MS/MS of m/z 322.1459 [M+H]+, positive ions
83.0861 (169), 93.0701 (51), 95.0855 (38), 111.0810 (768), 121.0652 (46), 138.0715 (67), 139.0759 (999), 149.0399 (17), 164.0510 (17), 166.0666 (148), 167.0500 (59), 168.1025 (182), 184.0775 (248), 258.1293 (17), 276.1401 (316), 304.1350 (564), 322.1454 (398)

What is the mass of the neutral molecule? 321.1376. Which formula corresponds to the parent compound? C17H20FNO4. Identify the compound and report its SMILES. O=C(O)C(CNC(=O)C12CCCC1OCC2)c1ccc(F)cc1. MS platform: Bruker timsTOF Pro 2. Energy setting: 20 eV. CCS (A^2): 170.4.
